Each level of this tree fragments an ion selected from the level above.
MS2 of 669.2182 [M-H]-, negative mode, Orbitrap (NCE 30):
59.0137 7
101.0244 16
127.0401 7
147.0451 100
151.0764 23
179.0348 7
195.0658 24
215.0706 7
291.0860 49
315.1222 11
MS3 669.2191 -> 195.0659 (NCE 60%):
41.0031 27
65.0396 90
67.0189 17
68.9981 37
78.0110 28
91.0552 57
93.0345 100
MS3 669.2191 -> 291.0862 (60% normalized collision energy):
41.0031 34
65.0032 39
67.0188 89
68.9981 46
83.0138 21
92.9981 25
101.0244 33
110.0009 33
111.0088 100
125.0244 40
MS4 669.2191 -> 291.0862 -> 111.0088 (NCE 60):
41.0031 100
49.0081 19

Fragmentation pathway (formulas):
C34H37O14- -(C24H26O10)-> C10H11O4-
C34H37O14- -(C19H22O8)-> C15H15O6- -(C10H12O3)-> C5H3O3-
1. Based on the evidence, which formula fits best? C34H38O14
2. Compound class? Terpene glycosides
3. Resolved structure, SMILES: c1(CCOC(=O)CC2C(C(=O)OC)=COC(OC3OC(CO)C(O)C(O)C3O)C2=CCOC(=O)C=Cc2ccccc2)ccc(O)cc1
